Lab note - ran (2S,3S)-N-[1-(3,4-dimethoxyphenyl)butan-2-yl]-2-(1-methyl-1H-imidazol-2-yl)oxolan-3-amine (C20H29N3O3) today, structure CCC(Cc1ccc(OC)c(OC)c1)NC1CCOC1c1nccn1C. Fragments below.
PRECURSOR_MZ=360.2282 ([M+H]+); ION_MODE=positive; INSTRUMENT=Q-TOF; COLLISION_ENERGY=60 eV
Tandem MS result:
strong (>30%): 107.0499 151.0764
medium (5-30%): 91.0544 95.0612 106.0422 108.0572 123.0926 135.0446 136.0522
weak (<5%): 77.0387 79.0544 90.0472
Collision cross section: 183.1
